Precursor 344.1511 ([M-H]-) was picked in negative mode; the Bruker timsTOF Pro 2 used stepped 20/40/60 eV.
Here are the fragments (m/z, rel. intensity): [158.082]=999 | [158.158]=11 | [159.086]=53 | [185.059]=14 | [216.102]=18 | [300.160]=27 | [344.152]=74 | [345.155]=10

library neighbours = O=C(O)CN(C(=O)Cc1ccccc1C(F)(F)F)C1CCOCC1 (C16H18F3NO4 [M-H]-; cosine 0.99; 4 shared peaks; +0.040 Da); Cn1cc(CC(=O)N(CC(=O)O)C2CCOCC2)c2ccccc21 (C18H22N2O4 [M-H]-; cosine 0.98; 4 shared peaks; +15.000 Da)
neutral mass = 345.1576
formula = C19H23NO5
groups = carboxylic acid, amide, benzene ring, furan
smiles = Cc1cc2occ(CC(=O)N(CC(=O)O)C3CCOCC3)c2cc1C
